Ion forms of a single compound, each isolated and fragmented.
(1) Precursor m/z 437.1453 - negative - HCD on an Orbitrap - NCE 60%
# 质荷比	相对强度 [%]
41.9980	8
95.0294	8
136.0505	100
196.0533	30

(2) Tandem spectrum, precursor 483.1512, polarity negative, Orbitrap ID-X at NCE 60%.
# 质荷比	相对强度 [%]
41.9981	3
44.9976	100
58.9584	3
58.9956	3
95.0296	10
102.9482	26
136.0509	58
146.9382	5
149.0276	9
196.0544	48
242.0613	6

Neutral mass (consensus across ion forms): 438.1526 from 437.1453 as [M-H]-, 438.1530 from 483.1512 as [M+HCOO]-
Neutral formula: C23H23FN4O2S. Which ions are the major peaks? from the [M+HCOO]- precursor, 196.0544 C8H10N3OS-, 136.0509 C6H6N3O-, 95.0296 C6H4F-. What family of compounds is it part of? Benzenoids > Benzene and substituted derivatives > Benzoic acids and derivatives. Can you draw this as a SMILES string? CC(NC(=O)c1ccc(Oc2nccnc2N2CCSCC2)cc1)c1ccc(F)cc1.
